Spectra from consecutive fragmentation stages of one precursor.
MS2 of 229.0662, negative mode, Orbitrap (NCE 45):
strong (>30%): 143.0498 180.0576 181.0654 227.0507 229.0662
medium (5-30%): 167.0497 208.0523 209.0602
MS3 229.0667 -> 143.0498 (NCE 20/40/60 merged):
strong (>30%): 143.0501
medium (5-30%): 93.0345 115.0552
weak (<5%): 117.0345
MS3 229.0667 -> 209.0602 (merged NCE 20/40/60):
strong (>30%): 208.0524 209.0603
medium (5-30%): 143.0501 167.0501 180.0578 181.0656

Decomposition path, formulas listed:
C14H10FO2- -(FH)-> C14H9O2-
1. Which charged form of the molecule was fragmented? [M-H]-
2. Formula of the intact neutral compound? C14H11FO2
3. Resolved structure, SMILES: Oc1ccc(C=Cc2cc(O)cc(F)c2)cc1
